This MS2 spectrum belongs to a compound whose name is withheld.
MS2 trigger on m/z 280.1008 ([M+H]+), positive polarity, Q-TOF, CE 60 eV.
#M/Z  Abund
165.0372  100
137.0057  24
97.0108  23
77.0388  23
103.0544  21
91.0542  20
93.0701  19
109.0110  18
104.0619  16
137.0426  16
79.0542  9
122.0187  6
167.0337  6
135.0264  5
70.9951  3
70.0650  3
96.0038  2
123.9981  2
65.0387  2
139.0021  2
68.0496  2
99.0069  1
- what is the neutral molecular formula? C14H17NO3S
- SMILES: O=C(c1cc2c(s1)CCCC2)N1CCC(C(=O)O)C1
